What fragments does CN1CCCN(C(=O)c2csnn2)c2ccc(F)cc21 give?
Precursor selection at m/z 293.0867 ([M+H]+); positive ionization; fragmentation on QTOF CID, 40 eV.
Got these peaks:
intense [over 30%]:
84.9746 151.0675 [C8H8FN2+] 175.0673 [C10H8FN2+] 176.0748 [C10H9FN2+] 180.1063 [C10H13FN2+] 189.0827 [C11H10FN2+] 203.0984 217.0771
CCS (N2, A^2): 157.7
